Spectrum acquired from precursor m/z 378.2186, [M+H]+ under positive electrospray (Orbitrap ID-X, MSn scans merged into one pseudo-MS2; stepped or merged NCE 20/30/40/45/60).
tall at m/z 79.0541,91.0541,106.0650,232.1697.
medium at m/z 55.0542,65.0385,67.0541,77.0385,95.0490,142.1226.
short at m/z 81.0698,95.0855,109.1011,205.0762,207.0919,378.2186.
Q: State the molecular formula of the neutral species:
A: C23H27N3O2
Q: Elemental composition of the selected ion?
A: C23H28N3O2+
Q: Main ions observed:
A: 232.1697 C15H22NO+, 106.0650 C7H8N+, 91.0541 C7H7+, 79.0541 C6H7+, 65.0385 C5H5+
Q: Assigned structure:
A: O=C(NC1CCCCCC1CO)C(c1ccccc1)n1cnc2ccccc21
